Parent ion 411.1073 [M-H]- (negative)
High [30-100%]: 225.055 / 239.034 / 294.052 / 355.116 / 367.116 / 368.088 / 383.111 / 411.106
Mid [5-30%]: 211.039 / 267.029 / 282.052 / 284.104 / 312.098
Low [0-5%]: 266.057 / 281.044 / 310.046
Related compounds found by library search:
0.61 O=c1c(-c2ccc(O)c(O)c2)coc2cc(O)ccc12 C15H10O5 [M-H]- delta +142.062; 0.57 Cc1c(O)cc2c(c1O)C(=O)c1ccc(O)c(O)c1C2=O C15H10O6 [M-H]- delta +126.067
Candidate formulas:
C14H27ClF2O7S (+2.8 ppm), C22H20O8 (-3.0 ppm), C15H20ClF3N4O4 (+5.0 ppm); 112 CHNOPSFCl formulas within 5 ppm
What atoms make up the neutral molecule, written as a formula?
C22H20O8
Compound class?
1-benzopyrans
Biosynthetic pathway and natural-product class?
Polyketides; Xanthones; Methyl xanthones
Annotated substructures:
phenol, alcohol, benzene ring
Write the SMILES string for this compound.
CC(C)(O)CCc1ccc(O)c2c(=O)c3c(O)c4c(cc3oc12)OC1OC=CC41O
Identified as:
Austocystin D
Characteristic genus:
Aspergillus
Instrument:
Orbitrap ID-X, MSn scans merged into one pseudo-MS2
Energy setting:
merged NCE 20/40/45/60
